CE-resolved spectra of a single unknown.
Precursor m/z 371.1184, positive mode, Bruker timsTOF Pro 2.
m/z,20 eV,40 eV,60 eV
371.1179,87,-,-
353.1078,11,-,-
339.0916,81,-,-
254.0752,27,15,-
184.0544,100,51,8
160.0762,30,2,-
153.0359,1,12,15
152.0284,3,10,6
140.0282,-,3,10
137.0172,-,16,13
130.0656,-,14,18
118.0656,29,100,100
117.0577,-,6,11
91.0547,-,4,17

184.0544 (C7H10N3OS+) dominates at low energy and 118.0656 (C8H8N+) at high energy.
Which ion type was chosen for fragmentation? [M+H]+
Product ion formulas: 353.1078 C18H17N4O2S+, 339.0916 C17H15N4O2S+, 254.0752 C14H12N3S+, 184.0544 C7H10N3OS+, 160.0762 C10H10NO+, 152.0284 C6H6N3S+, 130.0656 C9H8N+, 118.0656 C8H8N+
Write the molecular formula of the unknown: C18H18N4O3S
Top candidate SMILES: COCc1nc(Cc2noc(C3Cc4ccccc4N3C(C)=O)n2)cs1
